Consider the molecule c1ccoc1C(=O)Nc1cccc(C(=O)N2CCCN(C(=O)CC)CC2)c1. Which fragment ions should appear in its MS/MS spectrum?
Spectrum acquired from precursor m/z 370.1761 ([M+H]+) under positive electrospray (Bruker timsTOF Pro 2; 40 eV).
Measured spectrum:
m/z	RelativeIntensity	ion
95.013	3	C5H3O2+
130.066	8	C9H8N+
158.061	10	C10H8NO+
186.055	17	C11H8NO2+
214.051	100	C12H8NO3+
271.108	3	C15H15N2O3+
314.151	3	C17H20N3O3+
